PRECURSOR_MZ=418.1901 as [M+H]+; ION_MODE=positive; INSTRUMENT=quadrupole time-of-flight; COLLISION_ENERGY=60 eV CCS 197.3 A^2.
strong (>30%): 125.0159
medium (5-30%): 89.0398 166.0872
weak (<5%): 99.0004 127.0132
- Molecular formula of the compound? C22H28ClN3O3
- Structural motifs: amide; imide; tertiary amine; benzene ring; aryl chloride
- Compound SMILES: C1CN(C(=O)CN2C(=O)C3CCCCC3C2=O)CCCN1Cc1ccc(Cl)cc1
